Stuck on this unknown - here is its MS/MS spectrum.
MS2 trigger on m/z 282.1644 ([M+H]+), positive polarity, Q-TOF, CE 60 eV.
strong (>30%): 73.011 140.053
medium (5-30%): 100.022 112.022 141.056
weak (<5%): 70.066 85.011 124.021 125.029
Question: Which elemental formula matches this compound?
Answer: C14H23N3OS
Question: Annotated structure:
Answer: Cc1cnc(C(C)(C)NCC(=O)NC2CCCC2)s1
